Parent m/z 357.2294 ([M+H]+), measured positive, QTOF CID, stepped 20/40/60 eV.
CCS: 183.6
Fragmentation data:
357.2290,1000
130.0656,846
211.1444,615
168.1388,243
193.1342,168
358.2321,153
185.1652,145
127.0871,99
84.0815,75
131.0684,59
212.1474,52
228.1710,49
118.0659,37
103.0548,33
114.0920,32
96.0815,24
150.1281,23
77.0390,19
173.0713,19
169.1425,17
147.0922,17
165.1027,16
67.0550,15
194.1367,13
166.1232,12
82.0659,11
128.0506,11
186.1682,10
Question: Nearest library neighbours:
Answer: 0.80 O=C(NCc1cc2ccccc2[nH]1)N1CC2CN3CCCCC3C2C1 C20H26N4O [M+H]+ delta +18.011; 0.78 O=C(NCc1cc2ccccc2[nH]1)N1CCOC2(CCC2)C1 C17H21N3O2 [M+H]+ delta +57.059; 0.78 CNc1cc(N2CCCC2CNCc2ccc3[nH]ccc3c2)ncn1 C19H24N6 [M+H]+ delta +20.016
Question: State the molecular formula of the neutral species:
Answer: C20H28N4O2
Question: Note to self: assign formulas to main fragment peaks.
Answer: 228.1710 C11H22N3O2+; 211.1444 C11H19N2O2+; 193.1342 C11H17N2O+; 185.1652 C10H21N2O+; 168.1388 C10H18NO+; 130.0656 C9H8N+; 127.0871 C6H11N2O+; 84.0815 C5H10N+
Question: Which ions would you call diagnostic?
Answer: 84.0815 = tetrahydropyridinium (piperidine type)
Question: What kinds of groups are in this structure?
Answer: alcohol; tertiary amine; urea; benzene ring; indole; piperidine
Question: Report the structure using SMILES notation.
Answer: C1CN(C2CCCC2O)CCC1NC(=O)NCc1cc2ccccc2[nH]1
